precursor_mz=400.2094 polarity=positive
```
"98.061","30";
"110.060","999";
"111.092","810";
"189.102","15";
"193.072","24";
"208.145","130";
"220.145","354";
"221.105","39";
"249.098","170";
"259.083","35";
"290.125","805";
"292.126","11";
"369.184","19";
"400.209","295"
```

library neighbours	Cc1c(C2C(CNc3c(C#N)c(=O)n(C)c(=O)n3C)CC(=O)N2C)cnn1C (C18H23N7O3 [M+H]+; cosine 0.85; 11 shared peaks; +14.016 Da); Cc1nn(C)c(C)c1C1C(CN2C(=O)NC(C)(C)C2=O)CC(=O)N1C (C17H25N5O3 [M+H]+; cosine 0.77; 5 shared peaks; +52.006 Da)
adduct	[M+H]+
formula	C19H25N7O3
rdbe	11
groups	lactam, nitrile, pyrazole, pyrimidine
smiles	Cc1nn(C)c(C)c1C1C(CNc2c(C#N)c(=O)n(C)c(=O)n2C)CC(=O)N1C
instrument	Bruker timsTOF Pro 2
collision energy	20 eV
ccs	192.3
